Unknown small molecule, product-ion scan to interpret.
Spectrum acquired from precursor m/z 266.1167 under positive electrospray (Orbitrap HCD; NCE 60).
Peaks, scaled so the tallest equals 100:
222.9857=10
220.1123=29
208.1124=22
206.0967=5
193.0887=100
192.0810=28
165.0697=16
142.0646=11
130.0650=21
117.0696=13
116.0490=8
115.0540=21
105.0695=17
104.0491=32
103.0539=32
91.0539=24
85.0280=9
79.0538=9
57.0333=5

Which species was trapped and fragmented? [M+H]+. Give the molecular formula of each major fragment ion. 220.1123 C16H14N+; 208.1124 C15H14N+; 193.0887 C14H11N+; 192.0810 C14H10N+; 165.0697 C13H9+; 130.0650 C9H8N+; 115.0540 C9H7+; 104.0491 C7H6N+. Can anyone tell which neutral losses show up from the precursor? CH2O2 (formic acid (or H2O + CO)) to 220.1123, C3H6O2 (C3H6O2 (methyl acetate or propionic acid)) to 192.0810. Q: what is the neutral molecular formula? C17H15NO2. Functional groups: lactone, benzene ring. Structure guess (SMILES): O=C1CC(N=C(c2ccccc2)c2ccccc2)CO1.
